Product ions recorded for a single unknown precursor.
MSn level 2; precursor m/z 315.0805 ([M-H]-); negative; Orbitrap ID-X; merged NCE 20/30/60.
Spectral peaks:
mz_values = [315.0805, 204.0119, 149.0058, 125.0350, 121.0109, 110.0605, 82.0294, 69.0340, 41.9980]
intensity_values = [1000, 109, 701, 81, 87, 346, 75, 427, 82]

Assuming [M-H]-, what neutral mass results? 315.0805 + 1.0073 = 316.0878 Da.
Searched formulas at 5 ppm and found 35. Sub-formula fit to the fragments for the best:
C16H16N2O3S -1.2 ppm, 100%
C11H17ClN6OS +1.5 ppm, 100%
C10H17N6O2PS +2.0 ppm, 100%
C9H13FN8O2S +3.7 ppm, 100%
C13H17FN2O4S -4.8 ppm, 100%
Parsimony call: C16H16N2O3S (-1.2 ppm, RDBE 10) beats C11H17ClN6OS, which covers the fragments equally but needs more heteroatom kinds.
Peak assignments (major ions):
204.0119 C10H6NO2S-, loss of C6H9NO
149.0058 C8H5OS-, loss of C8H10N2O2
121.0109 C7H5S-, loss of C9H10N2O3
110.0605 C6H8NO-, loss of C10H7NO2S
69.0340 C4H5O-, loss of C12H10N2O2S
The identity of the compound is Cc1noc(C)c1CC(=O)NCc1cc(-c2ccco2)cs1, formula C16H16N2O3S.
